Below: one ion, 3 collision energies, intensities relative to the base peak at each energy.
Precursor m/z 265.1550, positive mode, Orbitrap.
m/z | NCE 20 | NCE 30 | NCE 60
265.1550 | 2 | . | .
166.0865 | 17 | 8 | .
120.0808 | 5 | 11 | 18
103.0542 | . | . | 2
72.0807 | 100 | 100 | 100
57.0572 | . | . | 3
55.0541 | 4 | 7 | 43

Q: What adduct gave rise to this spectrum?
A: [M+H]+
Q: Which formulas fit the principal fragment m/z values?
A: 166.0865 C9H12NO2+, 120.0808 C8H10N+, 72.0807 C4H10N+, 55.0541 C4H7+
Q: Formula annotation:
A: C14H20N2O3
Q: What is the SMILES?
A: CC(C)C(N)C(=O)NC(Cc1ccccc1)C(=O)O
Q: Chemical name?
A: H-val-phe-oh
